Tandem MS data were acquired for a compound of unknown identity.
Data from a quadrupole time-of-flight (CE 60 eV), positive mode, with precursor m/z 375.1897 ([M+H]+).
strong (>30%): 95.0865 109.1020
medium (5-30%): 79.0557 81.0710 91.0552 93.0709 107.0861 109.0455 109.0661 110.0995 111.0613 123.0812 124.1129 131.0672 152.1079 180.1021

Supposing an [M+H]+ ion, M works out to 375.1897 - 1.0073 = 374.1824 Da.
Considering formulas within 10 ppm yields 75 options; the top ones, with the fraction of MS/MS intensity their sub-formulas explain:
C13H23FN8O4 -0.6 ppm, 97%
C18H25F3N2O3 +1.9 ppm, 97%
C14H24F2N8S +3.1 ppm, 97%
C21H24F2N2O2 +4.9 ppm, 97%
Same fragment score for C18H25F3N2O3 and C13H23FN8O4; reported formula C18H25F3N2O3 (error +1.9 ppm, RDBE 6).
Which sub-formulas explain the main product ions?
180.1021 C10H14NO2+, loss of C8H12F3NO
131.0672 C7H9F2+, loss of C11H17FN2O3
124.1129 C8H14N+, loss of C10H12F3NO3
109.1020 C8H13+, loss of C10H13F3N2O3
95.0865 C7H11+, loss of C11H15F3N2O3
81.0710 C6H9+, loss of C12H17F3N2O3
Pretty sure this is 2-{1,3-dioxo-2-azaspiro[4.5]decan-2-yl}-N-[3-(trifluoromethyl)cyclohexyl]acetamide, C18H25F3N2O3, SMILES O=C(CN1C(=O)CC2(CCCCC2)C1=O)NC1CCCC(C(F)(F)F)C1.
